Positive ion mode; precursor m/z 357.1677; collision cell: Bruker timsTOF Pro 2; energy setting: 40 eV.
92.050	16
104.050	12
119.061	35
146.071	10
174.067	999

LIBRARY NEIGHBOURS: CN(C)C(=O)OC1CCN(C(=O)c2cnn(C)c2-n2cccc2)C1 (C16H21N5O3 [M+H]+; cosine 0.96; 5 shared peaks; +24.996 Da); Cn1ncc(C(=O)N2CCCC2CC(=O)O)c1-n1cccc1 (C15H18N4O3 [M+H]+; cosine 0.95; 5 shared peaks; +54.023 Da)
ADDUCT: [M+H]+
FORMULA: C17H20N6O3
GROUPS: amide; alcohol; pyrrolidine; pyrazole
SMILES: Cn1cc(OC2CN(C(=O)c3cnn(C)c3-n3cccc3)CC2O)cn1
